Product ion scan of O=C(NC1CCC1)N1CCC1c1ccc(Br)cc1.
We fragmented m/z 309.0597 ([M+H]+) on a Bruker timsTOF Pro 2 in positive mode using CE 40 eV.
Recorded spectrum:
67.054 8, 70.065 64 C4H8N+, 84.083 29, 85.038 20 C3H5N2O+, 99.091 4 C5H11N2+, 103.053 3, 113.026 6, 116.065 2 C9H8+, 127.088 100 C6H11N2O+, 143.120 8 C7H15N2O+, 168.966 3 C7H6Br+
